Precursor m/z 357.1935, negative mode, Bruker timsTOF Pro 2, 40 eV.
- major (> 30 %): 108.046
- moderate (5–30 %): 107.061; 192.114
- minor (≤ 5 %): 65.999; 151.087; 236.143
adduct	[M-H]-
formula	C19H26N4O3
smiles	CC1Cc2c(C(=O)N(Cc3cc(C4CC4)on3)C(C)C)n[nH]c2C(C)O1
